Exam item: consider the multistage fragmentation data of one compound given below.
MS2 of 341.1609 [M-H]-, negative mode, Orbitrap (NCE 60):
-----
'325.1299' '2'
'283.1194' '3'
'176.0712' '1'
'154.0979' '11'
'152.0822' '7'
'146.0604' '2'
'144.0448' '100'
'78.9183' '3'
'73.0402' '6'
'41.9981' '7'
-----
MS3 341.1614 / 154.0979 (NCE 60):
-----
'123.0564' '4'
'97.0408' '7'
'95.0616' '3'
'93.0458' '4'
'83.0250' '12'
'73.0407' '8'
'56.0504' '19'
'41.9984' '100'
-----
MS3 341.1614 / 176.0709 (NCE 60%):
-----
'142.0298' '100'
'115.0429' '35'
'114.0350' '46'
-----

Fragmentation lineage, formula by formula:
C18H21N4O3-, minus C11H9NO2 gives C7H12N3O-
C18H21N4O3-, minus C8H11N3O gives C10H10NO2-
FORMULA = C18H22N4O3
SMILES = C(=O)(Cc1c[nH]c2ccc(OC)cc12)N1CCC2C(C1)NC(=O)N2C
